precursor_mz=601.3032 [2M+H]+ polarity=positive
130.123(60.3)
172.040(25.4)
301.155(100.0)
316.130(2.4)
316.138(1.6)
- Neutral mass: 300.1474
- Which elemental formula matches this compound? C17H20N2O3
- Fragment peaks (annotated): 301.155 C17H21N2O3+, 172.040 C10H6NO2+, 130.123 C7H16NO+
- Ring/double-bond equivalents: 9
- Structural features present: amide; alcohol; benzene ring; pyridine; piperidine
- Putative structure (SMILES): CC1CCN(C(=O)c2c[nH]c(=O)c3ccccc23)CC1CO
- MS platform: Bruker timsTOF Pro 2
- CE: stepped 20/40/60 eV
- Collision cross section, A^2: 289.7
